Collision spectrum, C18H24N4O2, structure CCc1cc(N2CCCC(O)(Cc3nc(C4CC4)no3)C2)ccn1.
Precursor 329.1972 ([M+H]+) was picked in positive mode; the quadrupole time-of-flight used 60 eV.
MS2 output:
93.0570, 62 | 107.0732, 194 | 120.0687, 63 | 121.0890, 46 | 134.0841, 137 | 135.0922, 440 | 147.0926, 48 | 149.1079, 734 | 161.1076, 61 | 162.1154, 335 | 177.1026, 170 | 177.1391, 108 | 190.1108, 199 | 203.1542, 55 | 205.1343, 999
CCS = 181.2
